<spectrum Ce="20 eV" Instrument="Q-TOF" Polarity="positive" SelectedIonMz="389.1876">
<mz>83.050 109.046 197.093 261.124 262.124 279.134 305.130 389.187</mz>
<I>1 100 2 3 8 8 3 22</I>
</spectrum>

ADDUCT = [M+H]+
FORMULA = C21H25FN2O4
SMILES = O=C(c1coc(C2CCOCC2)n1)N(Cc1ccc(F)cc1)C1CCOCC1
NAME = N-[(4-fluorophenyl)methyl]-N,2-bis(oxan-4-yl)-1,3-oxazole-4-carboxamide
